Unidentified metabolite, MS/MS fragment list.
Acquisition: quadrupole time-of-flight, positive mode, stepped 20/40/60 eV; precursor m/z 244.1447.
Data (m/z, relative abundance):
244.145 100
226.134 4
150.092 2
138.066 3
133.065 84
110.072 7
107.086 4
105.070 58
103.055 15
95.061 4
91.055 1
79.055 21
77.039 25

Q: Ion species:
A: [M+H]+
Q: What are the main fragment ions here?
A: 226.134 C14H16N3+, 133.065 C9H9O+, 110.072 C5H8N3+, 107.086 C8H11+, 105.070 C8H9+, 103.055 C8H7+, 95.061 C5H7N2+, 77.039 C6H5+
Q: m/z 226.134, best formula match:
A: C14H16N3+
Q: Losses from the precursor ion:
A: H2O (water) to 226.134
Q: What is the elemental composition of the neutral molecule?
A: C14H17N3O
Q: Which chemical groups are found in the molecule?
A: amide, benzene ring, pyrazole
Q: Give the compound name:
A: N-(3,5-dimethyl-1H-pyrazol-4-yl)-3,4-dimethylbenzamide
Q: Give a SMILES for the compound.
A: Cc1ccc(C(=O)Nc2c(C)n[nH]c2C)cc1C
